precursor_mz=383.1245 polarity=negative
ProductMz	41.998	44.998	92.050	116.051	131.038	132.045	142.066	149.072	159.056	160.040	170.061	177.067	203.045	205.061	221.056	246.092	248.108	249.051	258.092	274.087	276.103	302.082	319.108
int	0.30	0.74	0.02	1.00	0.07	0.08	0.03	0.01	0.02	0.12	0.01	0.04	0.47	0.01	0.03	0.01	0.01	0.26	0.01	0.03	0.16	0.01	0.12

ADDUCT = [M+HCOO]-
CANDIDATE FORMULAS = C19H18N2O4 (-1.1 ppm), C14H19ClN6O2 (+1.5 ppm), C13H19N6O3P (+2.0 ppm); 34 CHNOPSFCl formulas within 5 ppm
FORMULA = C19H18N2O4
FRAGMENTS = 276.103 C18H14NO2-; 203.045 C10H7N2O3-; 160.040 C9H6NO2-; 116.051 C8H6N-; 41.998 CNO-
SMILES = CC(C(=O)c1ccccc1)C1(O)C(=O)N(CC(N)=O)c2ccccc21
INSTRUMENT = Orbitrap ID-X, MSn scans merged into one pseudo-MS2
COLLISION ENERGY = stepped or merged NCE 15/20/40/60
